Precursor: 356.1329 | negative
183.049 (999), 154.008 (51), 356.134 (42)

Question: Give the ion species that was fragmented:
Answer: [M-H]-
Question: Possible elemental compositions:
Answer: C14H22F3NO6 (+0.7 ppm), C20H23NO3S (+0.9 ppm), C13H29ClN3O2PS (-1.4 ppm), C15H18F3N5O2 (-3.0 ppm), C10H24N5O7P (-3.2 ppm); 67 CHNOPSFCl formulas within 10 ppm
Question: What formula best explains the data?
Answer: C20H23NO3S
Question: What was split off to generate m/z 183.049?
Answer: C11H11NO
Question: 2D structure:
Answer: CCS(=O)(=O)c1cccc(CC(=O)NCc2ccc(C3CC3)cc2)c1
Question: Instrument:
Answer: Bruker timsTOF Pro 2
Question: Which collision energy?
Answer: 20 eV
Question: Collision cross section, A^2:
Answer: 189.5
